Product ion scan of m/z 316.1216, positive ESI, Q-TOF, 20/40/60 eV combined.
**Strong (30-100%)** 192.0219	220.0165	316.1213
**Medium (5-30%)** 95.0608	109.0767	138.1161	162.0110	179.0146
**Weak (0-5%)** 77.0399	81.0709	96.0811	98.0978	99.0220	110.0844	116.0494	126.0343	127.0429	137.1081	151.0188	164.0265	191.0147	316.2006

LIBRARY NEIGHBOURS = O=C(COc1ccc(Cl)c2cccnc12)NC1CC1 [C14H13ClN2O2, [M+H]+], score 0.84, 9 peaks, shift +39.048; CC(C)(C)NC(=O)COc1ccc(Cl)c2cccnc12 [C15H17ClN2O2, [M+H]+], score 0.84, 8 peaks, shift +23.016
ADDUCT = [M+H-H2O]+
FORMULA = C17H20ClN3O2
FRAGMENTS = 192.0219 C10H7ClNO+; 162.0110 C9H5ClN+; 138.1161 C8H14N2+
SMILES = NCC1(NC(=O)COc2ccc(Cl)c3cccnc23)CCCC1
NAME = N-[1-(aminomethyl)cyclopentyl]-2-[(5-chloroquinolin-8-yl)oxy]acetamide
